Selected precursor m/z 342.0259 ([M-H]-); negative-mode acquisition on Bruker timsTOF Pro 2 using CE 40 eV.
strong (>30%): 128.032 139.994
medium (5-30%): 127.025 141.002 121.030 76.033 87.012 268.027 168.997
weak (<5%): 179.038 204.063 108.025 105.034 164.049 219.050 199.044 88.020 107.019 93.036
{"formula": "C14H11F2NO5S", "groups": "carboxylic acid, methoxy, aniline nitrogen, sulfonamide, benzene ring, aryl fluoride", "smiles": "COc1ccc(S(=O)(=O)Nc2cc(F)cc(F)c2)cc1C(=O)O", "name": "5-[(3,5-difluorophenyl)sulfamoyl]-2-methoxybenzoic acid"}
